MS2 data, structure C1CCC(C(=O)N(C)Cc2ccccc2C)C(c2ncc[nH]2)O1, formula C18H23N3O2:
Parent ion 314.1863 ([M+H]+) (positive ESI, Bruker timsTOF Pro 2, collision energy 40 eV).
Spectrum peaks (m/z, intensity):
```
105.0704,1.00
179.0818,0.36
133.0765,0.12
111.0447,0.09
161.0713,0.08
151.0506,0.05
79.0548,0.04
107.0608,0.04
```
